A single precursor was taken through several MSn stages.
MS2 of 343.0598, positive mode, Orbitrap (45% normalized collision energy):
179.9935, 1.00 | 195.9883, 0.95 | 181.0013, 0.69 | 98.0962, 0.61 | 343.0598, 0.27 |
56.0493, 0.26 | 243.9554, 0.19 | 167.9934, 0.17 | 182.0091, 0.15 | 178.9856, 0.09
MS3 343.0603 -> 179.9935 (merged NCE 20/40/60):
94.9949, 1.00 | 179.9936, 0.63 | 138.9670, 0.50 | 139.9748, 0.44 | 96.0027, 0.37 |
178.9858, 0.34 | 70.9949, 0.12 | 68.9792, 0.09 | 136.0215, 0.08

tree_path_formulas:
C14H19N2O2S3+ -(C6H13NO2S)-> C8H6NS2+
Precursor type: [M+H]+. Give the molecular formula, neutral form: C14H18N2O2S3. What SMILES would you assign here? Cc1nc(-c2ccc(S(=O)(=O)N3CCC(C)CC3)s2)cs1.
